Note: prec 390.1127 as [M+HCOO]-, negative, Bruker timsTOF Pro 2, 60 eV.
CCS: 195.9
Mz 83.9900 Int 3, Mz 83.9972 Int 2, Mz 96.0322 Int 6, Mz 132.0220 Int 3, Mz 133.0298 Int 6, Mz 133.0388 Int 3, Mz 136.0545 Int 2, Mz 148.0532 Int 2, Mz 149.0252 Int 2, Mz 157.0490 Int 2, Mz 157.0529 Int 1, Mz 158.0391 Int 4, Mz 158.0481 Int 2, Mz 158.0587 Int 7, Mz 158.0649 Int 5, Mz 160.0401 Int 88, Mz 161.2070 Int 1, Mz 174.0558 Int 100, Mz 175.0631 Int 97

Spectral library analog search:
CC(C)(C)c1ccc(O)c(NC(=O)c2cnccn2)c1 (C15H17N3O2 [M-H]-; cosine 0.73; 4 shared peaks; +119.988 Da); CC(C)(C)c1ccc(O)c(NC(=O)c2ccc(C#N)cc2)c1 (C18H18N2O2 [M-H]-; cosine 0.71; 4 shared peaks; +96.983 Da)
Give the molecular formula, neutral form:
C17H19N3O3S
Identify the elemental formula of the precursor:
C18H20N3O5S-
IHD?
10
Proposed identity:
3-[1-(7-methoxy-1-benzofuran-2-yl)ethyl]-1-[1-(1,3-thiazol-2-yl)ethyl]urea
Give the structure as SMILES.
COc1cccc2cc(C(C)NC(=O)NC(C)c3nccs3)oc12
